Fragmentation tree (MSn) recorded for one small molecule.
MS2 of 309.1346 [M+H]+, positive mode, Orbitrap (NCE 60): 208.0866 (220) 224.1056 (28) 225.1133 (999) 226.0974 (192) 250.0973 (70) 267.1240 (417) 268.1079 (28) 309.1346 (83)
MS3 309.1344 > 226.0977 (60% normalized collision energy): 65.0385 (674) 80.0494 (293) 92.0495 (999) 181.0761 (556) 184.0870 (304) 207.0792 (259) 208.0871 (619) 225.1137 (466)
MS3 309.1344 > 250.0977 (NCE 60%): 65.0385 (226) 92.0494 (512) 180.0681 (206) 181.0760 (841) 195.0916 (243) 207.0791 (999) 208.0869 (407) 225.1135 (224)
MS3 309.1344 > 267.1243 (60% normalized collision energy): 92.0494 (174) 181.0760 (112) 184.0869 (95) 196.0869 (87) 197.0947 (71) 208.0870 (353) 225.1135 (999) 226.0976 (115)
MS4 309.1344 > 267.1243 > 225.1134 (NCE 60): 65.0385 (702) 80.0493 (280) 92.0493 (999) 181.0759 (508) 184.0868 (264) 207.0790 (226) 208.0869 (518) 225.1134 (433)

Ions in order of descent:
C17H17N4O2+ -(C2H5NO)-> C15H12N3O+
C17H17N4O2+ -(C2H2O)-> C15H15N4O+ -(C2H2O)-> C13H13N4+
Q: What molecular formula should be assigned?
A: C17H16N4O2
Q: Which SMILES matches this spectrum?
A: CC(=O)Nc1cc(NC(C)=O)cc(-c2nc3ccccc3[nH]2)c1
